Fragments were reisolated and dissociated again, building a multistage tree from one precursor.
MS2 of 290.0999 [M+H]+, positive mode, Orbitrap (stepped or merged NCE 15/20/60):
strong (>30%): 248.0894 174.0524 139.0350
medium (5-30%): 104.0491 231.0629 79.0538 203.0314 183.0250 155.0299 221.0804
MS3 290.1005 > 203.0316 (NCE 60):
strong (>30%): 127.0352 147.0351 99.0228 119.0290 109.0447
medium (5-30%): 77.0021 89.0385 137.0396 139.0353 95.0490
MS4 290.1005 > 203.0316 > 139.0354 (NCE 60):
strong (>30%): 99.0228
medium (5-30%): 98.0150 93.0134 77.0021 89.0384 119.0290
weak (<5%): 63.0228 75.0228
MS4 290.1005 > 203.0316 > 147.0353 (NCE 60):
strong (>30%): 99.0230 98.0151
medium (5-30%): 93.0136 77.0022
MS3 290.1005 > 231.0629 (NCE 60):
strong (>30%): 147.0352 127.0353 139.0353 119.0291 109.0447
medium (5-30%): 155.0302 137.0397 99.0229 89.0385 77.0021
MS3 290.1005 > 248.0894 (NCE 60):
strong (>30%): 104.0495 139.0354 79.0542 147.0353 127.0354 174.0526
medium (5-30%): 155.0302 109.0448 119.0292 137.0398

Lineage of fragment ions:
C13H15F3NO3+ -(C4H9NO)-> C9H6F3O2+ -(CHFO2)-> C8H5F2+
C13H15F3NO3+ -(C2H5NO)-> C11H10F3O2+
C13H15F3NO3+ -(C2H2O)-> C11H13F3NO2+
{"formula": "C13H14F3NO3", "smiles": "CCOC(=O)C(NC(C)=O)(c1ccccc1)C(F)(F)F"}
